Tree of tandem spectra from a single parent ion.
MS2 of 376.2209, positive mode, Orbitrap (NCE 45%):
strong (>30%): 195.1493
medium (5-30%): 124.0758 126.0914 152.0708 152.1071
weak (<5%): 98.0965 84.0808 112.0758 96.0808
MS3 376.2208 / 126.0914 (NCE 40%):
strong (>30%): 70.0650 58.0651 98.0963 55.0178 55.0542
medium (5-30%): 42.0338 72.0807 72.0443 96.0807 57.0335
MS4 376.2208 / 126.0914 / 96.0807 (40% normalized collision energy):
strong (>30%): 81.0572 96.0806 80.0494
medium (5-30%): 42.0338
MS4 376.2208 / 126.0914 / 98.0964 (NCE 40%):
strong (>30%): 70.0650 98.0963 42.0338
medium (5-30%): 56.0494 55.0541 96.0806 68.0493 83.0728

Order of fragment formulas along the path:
C18H29F3N3O2+, minus C11H17F3N2O gives C7H12NO+, minus CH2O gives C6H10N+
C18H29F3N3O2+, minus C11H17F3N2O gives C7H12NO+, minus CO gives C6H12N+
Give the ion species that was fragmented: [M+H]+. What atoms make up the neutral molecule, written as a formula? C18H28F3N3O2. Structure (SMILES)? C1CC(C(F)(F)F)CN(C(=O)CN2CCCC(C(=O)NCC3CC3)C2)C1.
